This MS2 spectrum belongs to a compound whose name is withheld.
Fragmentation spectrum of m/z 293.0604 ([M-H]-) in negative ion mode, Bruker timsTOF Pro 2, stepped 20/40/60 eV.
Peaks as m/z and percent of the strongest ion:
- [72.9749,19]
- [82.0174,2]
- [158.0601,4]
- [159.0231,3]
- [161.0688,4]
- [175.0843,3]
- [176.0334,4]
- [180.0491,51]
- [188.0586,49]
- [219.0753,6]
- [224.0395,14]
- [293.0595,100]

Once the [M-H]- adduct is accounted for, M = 293.0604 + 1.0073 = 294.0677 Da.
With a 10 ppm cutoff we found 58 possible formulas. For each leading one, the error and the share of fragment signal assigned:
C13H14N2O4S +0.8 ppm, 100%
C11H16F2N2OS2 +1.6 ppm, 96%
C10H15FN2O5S -3.0 ppm, 95%
C8H14F4N2O3S +5.3 ppm, 98%
Fragment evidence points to C13H14N2O4S; deviation +0.8 ppm, 8 rings plus double bonds.
The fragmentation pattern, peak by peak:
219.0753 C11H11N2O3-, loss of C2H2OS
188.0586 C10H8N2O2-, loss of C3H5O2S
176.0334 C9H6NO3-, loss of C4H7NOS
158.0601 C10H8NO-, loss of C3H5NO3S
72.9749 C2HOS-, loss of C11H12N2O3
Observed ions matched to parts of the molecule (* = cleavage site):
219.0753 *CN(*)CC(=O)NCc1cccc(C(=O)O)c1
176.0334 *C(=O)NCc1cccc(C(=O)O)c1
72.9749 *SCC(*)=O
The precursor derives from 3-{[2-(4-oxo-1,3-thiazolidin-3-yl)acetamido]methyl}benzoic acid (C13H14N2O4S), SMILES O=C(CN1CSCC1=O)NCc1cccc(C(=O)O)c1.
